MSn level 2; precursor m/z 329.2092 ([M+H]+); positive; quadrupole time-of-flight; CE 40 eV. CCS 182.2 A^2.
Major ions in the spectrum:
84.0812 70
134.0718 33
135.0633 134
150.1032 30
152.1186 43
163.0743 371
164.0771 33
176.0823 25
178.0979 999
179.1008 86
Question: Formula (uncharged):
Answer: C17H24N6O
Question: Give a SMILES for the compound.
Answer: N(C)(C)c1nc(C)ccc1NC(=O)N1CCC(n2cccn2)CC1
